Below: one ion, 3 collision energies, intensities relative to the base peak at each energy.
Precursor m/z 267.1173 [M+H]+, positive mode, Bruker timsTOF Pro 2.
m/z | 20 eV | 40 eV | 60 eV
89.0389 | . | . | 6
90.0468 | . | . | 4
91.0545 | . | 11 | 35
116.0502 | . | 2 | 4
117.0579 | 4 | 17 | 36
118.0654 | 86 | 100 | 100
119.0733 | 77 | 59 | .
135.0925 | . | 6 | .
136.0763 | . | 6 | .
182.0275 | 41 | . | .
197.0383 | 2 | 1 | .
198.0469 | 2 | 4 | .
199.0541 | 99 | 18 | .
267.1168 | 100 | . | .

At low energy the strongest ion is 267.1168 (C13H19N2O2S+), but at high energy 118.0654 (C8H8N+) outgrows it.
1. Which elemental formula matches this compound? C13H18N2O2S
2. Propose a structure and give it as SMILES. NS(=O)(=O)c1ccc2c(c1)N(CC1CCC1)CC2
